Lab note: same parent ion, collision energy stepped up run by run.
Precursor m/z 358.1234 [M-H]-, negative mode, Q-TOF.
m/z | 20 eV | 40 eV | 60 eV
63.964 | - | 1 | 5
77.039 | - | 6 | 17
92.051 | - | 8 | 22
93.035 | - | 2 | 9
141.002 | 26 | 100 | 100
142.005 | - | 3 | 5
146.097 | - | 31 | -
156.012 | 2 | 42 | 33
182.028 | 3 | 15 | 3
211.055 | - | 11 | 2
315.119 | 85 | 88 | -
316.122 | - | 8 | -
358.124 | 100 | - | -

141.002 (C6H5O2S-) becomes the base peak at high energy, while 358.124 (C18H20N3O3S-) holds that role at low energy.
Q: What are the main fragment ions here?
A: 315.119 C17H19N2O2S-; 182.028 C8H8NO2S-; 156.012 C6H6NO2S-; 146.097 C10H12N-; 141.002 C6H5O2S-; 77.039 C6H5-
Q: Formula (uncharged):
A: C18H21N3O3S
Q: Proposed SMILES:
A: c1ccccc1S(=O)(=O)NCCN1CCc2ccccc2C1C(N)=O
Q: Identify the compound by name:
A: 2-(2-benzenesulfonamidoethyl)-1,2,3,4-tetrahydroisoquinoline-1-carboxamide
